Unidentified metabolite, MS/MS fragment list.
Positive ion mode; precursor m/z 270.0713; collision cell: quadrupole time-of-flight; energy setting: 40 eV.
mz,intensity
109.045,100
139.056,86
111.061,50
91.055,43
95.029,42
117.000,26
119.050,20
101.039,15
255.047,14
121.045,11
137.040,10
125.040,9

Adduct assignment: [M+H]+
Calculate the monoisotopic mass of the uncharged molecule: 269.0634
Which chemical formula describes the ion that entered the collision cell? C11H13FN3O2S+
MS2 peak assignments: 139.056 C8H8FO+; 111.061 C7H8F+; 109.045 C7H6F+; 95.029 C6H4F+; 91.055 C7H7+
Best-fit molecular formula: C11H12FN3O2S
What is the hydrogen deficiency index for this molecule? 7
Elucidated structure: CS(=O)c1nncn1CCOc1cccc(F)c1
